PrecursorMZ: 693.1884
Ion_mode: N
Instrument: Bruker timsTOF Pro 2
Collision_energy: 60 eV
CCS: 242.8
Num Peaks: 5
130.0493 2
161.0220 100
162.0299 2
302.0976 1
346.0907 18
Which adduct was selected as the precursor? [2M-H]-. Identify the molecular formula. C15H16F3NO5. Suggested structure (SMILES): CC(Oc1ccccc1C(F)(F)F)C(=O)N1CCOC(C(=O)O)C1.
